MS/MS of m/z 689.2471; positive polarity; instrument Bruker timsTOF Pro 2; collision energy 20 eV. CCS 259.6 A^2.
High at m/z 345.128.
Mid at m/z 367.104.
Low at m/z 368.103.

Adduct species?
[2M+H]+
Which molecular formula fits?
C18H20N2O3S
